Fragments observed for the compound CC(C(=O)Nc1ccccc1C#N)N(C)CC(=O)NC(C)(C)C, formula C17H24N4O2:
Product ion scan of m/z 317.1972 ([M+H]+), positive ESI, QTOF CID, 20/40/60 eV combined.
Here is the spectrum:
{"msms": [[317.198, 61, "C17H25N4O2+"], [216.113, 197, "C12H14N3O+"], [171.150, 999, "C9H19N2O+"], [145.077, 35, "C9H9N2+"], [131.061, 181, "C8H7N2+"], [115.087, 287, "C5H11N2O+"], [104.050, 26, "C7H6N+"], [70.065, 128, "C4H8N+"]]}
CCS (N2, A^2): 179.5
